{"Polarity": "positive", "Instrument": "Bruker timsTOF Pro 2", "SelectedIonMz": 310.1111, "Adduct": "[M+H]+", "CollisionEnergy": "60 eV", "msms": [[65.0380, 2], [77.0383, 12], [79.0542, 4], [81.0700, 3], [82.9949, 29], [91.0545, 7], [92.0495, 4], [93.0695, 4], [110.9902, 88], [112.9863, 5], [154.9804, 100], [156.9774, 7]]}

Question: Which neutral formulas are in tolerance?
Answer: C8H19N7O2S2 (-1.1 ppm), C15H19NO4S (+1.1 ppm), C14H22Cl2FNO (-7.8 ppm); 43 CHNOPSFCl formulas within 10 ppm
Question: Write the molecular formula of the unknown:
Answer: C15H19NO4S
Question: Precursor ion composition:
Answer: C15H20NO4S+
Question: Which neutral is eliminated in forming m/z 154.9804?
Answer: C9H17NO
Question: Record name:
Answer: 5-[2-(oxan-4-yl)pyrrolidine-1-carbonyl]thiophene-2-carboxylic acid
Question: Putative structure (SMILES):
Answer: O=C(O)c1ccc(C(=O)N2CCCC2C2CCOCC2)s1
